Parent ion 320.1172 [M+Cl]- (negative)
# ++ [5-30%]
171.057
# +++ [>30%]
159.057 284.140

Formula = C16H19N3O2
Neutral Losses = ClH (hydrogen chloride) to 284.140
Smiles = O=c1[nH]c(CCCC(=O)NC2CC2C)nc2ccccc12
Instrument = Orbitrap ID-X
Collision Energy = merged NCE 15/20/60
